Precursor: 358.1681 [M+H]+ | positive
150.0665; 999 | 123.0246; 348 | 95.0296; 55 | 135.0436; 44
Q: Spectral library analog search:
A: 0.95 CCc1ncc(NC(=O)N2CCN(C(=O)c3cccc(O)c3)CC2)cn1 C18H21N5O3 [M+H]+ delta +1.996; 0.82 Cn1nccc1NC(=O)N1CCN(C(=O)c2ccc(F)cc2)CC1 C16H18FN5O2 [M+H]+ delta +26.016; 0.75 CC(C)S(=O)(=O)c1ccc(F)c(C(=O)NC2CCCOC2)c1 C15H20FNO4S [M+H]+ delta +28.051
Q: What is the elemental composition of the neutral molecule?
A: C18H20FN5O2
Q: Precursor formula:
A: C18H21FN5O2+
Q: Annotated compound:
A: N-(2-ethylpyrimidin-5-yl)-4-(3-fluorobenzoyl)piperazine-1-carboxamide
Q: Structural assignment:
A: CCc1ncc(NC(=O)N2CCN(C(=O)c3cccc(F)c3)CC2)cn1
Q: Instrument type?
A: Bruker timsTOF Pro 2
Q: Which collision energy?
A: 40 eV
Q: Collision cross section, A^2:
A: 182.2
